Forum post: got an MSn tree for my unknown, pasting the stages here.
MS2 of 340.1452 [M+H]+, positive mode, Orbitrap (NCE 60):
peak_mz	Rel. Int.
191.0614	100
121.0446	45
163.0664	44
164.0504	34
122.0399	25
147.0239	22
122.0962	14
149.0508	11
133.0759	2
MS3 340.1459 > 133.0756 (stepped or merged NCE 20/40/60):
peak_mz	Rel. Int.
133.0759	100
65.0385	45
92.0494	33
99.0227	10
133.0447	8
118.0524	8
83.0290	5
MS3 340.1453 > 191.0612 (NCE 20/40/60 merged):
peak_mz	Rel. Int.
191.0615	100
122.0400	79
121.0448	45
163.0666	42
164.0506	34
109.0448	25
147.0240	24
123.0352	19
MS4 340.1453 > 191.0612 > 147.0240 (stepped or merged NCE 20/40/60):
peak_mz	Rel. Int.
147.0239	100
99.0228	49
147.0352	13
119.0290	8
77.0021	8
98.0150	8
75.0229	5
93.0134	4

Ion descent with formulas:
C19H19FN3O2+ -(C11H10FNO2)-> C8H9N2+
C19H19FN3O2+ -(C9H11NO)-> C10H8FN2O+ -(CH4N2)-> C9H4FO+
Question: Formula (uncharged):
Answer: C19H18FN3O2
Question: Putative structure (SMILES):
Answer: Cc1ccc(C)c(NC(=O)Cn2[nH]c(-c3ccc(F)cc3)cc2=O)c1
Question: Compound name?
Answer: N-(2,5-DIMETHYLPHENYL)-2-[3-(4-FLUOROPHENYL)-5-OXO-2,5-DIHYDRO-1H-PYRAZOL-1-YL]ACETAMIDE
